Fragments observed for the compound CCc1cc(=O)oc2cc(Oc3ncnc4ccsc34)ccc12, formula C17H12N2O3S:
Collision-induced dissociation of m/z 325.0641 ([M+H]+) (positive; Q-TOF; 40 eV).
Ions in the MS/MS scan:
98.0069 18
117.0704 9
126.0020 100
153.0121 6
173.0606 10
200.0717 10
325.0651 27
